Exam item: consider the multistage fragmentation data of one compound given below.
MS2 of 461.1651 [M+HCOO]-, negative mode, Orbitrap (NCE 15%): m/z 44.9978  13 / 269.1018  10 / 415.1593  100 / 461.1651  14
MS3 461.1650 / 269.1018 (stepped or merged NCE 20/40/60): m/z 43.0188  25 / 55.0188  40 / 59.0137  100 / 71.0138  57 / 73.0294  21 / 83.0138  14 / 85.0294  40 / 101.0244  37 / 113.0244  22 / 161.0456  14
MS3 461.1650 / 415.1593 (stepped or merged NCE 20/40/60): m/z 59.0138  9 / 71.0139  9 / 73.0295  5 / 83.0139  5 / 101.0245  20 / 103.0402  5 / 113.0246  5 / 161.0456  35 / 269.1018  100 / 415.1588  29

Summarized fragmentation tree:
C20H29O12-, minus C7H12O6 gives C13H17O6-
C20H29O12-, minus CH2O2 gives C19H27O10-
Q: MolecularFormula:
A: C19H28O10
Q: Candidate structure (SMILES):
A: CC1OC(OCC2OC(OCc3ccccc3)C(O)C(O)C2O)C(O)C(O)C1O
Q: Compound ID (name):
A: hydrangeifolin I
